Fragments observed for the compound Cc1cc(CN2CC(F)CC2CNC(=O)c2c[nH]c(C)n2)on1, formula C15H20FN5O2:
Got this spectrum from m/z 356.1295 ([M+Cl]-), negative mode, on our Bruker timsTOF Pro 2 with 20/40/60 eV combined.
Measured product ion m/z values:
320.153 100 C15H19FN5O2-
225.115 11 C10H14FN4O-
205.109 9 C10H13N4O-
124.052 8 C5H6N3O-
259.120 5 C13H15N4O2-
138.067 4 C6H8N3O-
81.046 4 C4H5N2-
CCS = 180.9
